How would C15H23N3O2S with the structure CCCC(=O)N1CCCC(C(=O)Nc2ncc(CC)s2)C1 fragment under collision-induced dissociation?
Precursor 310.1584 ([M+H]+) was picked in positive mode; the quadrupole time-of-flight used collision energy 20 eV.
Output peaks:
strong (>30%): 310.159 [C15H24N3O2S+] 182.118 [C10H16NO2+]
medium (5-30%): 240.117 [C11H18N3OS+] 112.076 [C6H10NO+] 129.048 [C5H9N2S+] 154.123 [C9H16NO+] 84.081 [C5H10N+]
Collision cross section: 171.4
